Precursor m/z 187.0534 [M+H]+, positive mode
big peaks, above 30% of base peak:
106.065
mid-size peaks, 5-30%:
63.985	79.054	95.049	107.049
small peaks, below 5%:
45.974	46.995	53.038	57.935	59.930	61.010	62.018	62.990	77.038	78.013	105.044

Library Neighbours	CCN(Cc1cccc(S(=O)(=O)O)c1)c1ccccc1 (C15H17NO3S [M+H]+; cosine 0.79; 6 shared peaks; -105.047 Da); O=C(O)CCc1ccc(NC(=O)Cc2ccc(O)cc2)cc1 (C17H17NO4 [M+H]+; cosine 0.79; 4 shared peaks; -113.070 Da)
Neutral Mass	186.0463
Formula	C7H10N2O2S
Fragments	106.065 C7H8N+; 79.054 C6H7+; 77.038 C6H5+; 63.985 H2NOS+
Name	mafenide
Smiles	NCc1ccc(S(N)(=O)=O)cc1
Instrument	Orbitrap ID-X
Collision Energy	60% (normalized)
